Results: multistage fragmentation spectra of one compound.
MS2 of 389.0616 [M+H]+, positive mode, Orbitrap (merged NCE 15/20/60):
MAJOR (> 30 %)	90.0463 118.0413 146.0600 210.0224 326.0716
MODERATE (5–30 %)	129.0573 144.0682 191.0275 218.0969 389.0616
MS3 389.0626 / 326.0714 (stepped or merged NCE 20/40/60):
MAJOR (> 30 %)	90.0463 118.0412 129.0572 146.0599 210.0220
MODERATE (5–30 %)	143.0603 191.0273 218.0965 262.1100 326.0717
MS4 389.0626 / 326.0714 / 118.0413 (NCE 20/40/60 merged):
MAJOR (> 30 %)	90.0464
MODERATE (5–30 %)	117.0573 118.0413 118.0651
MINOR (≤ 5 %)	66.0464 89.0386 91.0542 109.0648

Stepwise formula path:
C18H17N2O4S2+, minus CH3OS gives C17H14N2O3S+, minus C9H8N2O2S gives C8H6O+
1. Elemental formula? C18H16N2O4S2
2. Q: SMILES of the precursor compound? C[S+]([O-])Cc1cccc(C(=O)NS(=O)(=O)c2cccc3ncccc23)c1
